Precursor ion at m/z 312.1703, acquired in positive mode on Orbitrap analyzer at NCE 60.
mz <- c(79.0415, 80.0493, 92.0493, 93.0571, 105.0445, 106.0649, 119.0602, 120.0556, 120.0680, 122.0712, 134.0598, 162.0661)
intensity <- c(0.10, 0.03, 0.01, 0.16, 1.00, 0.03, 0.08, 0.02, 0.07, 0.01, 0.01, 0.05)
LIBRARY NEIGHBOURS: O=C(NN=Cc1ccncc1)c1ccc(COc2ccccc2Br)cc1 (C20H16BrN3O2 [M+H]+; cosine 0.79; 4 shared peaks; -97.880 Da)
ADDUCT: [M+H]+
CANDIDATE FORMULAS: C8H19F2N9O2 (+0.1 ppm), C18H21N3O2 (-1.1 ppm), C15H22FN3O3 (-4.8 ppm); 13 CHNOPSFCl formulas within 5 ppm
FORMULA: C18H21N3O2
PRECURSOR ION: C18H22N3O2+
FRAGMENTS: 162.0661 C8H8N3O+; 105.0445 C6H5N2+; 79.0415 C5H5N+
RDBE: 10
SMILES: c1ccc(C(C)(C)C)c(OCC(=O)NN=Cc2ccncc2)c1
